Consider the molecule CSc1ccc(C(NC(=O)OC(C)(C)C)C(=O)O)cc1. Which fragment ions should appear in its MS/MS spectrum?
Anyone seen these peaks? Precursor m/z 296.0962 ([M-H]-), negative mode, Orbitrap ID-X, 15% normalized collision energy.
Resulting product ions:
abundant (over 30%): 252.105; 236.073; 178.032; 136.022
less abundant (5 to 30%): 237.081; 210.022; 151.009; 150.037; 148.021; 135.026; 57.993; 41.998
